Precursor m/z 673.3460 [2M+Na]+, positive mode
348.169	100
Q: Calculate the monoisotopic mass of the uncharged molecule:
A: 325.1790
Q: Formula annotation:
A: C19H23N3O2
Q: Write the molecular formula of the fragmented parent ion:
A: C38H46N6NaO4+
Q: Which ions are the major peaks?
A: 348.169 C19H23N3NaO2+
Q: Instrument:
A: Bruker timsTOF Pro 2
Q: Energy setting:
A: stepped 20/40/60 eV
Q: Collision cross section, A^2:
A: 266.0
